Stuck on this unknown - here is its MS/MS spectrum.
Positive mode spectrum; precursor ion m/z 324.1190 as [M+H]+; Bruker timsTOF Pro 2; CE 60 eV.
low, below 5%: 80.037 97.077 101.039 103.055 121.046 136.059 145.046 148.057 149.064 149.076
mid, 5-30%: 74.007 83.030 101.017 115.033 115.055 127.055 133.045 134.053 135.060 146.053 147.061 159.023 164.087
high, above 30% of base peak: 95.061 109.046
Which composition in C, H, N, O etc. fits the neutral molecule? C15H18FN3O2S
Predicted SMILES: Cc1nc(S(=O)(=O)N2CCC(c3ccc(F)cc3)C2)cn1C
Which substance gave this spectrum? 4-{[3-(4-fluorophenyl)pyrrolidin-1-yl]sulfonyl}-1,2-dimethyl-1H-imidazole
